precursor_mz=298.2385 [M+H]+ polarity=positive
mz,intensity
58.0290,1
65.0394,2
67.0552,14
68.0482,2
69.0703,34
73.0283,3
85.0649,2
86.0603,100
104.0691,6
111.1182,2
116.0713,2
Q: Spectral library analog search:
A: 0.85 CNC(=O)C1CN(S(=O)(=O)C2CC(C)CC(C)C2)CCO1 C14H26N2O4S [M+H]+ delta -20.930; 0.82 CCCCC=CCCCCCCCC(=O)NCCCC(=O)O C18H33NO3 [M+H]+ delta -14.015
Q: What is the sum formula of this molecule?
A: C17H31NO3
Q: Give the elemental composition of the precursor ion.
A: C17H32NO3+
Q: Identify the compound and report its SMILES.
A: CC1CCCC(C)C1N(C)C(=O)CCOC1CCOCC1
Q: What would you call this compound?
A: N-(2,6-dimethylcyclohexyl)-N-methyl-3-(oxan-4-yloxy)propanamide
Q: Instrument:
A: Bruker timsTOF Pro 2
Q: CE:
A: 60 eV
Q: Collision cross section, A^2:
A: 178.1
